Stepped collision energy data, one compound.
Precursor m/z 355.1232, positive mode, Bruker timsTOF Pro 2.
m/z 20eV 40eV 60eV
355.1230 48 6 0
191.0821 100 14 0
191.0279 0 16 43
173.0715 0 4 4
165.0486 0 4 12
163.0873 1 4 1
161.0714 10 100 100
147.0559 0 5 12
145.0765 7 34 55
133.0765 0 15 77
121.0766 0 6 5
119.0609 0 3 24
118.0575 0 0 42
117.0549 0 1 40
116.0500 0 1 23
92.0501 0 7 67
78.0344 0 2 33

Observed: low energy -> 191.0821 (C10H11N2O2+) base peak; high energy -> 161.0714 (C9H9N2O+) base peak.
- What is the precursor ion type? [M+H]+
- Major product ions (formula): 191.0821 C10H11N2O2+, 191.0279 C9H7N2OS+, 165.0486 C8H9N2S+, 161.0714 C9H9N2O+, 147.0559 C8H7N2O+, 145.0765 C9H9N2+, 133.0765 C8H9N2+, 119.0609 C7H7N2+
- Predicted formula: C18H18N4O2S
- Suggested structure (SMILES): Cc1nc2ccc(NC(=O)c3cccnc3N3CCOCC3)cc2s1
